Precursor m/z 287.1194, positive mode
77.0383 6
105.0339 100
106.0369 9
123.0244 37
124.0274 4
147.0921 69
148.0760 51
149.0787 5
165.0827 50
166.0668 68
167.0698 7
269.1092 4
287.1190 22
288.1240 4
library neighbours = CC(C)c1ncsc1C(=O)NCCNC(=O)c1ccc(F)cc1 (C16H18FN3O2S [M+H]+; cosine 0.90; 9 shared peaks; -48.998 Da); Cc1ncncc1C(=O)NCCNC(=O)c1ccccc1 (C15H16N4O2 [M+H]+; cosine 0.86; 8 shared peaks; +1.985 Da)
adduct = [M+H]+
neutral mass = 286.1118
formula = C16H15FN2O2
precursor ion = C16H16FN2O2+
diagnostic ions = 105.0339 = benzoyl, 77.0383 = phenyl
smiles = O=C(NCCNC(=O)c1ccc(F)cc1)c1ccccc1
name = N-{2-[(4-fluorophenyl)formamido]ethyl}benzamide
instrument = Bruker timsTOF Pro 2
collision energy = 20 eV
ccs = 167.3
